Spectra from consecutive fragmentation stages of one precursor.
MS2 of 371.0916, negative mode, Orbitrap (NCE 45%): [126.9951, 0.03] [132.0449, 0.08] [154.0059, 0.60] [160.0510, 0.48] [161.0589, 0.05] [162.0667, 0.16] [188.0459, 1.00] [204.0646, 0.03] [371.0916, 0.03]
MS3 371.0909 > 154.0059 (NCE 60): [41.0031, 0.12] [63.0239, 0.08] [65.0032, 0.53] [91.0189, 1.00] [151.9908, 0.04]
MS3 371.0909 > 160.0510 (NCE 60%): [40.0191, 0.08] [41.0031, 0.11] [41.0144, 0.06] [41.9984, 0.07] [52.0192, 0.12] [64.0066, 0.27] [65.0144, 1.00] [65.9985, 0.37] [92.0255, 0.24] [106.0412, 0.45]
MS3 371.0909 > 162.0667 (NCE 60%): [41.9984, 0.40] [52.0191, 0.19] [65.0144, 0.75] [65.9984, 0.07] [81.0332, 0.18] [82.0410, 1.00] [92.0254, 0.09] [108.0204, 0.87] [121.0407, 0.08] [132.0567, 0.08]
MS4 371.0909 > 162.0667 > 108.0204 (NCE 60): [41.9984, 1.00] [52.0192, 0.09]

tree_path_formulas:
C18H16ClN4O3- -(C11H11N3O2)-> C7H5ClNO-
C18H16ClN4O3- -(C10H10ClNO2)-> C8H6N3O-
C18H16ClN4O3- -(C10H8ClNO2)-> C8H8N3O- -(C4H6)-> C4H2N3O-
ADDUCT	[M-H]-
FORMULA	C18H17ClN4O3
SMILES	Cc1nc2cc[nH]n2c(=O)c1CC(=O)NC1CCOc2c(Cl)cccc21
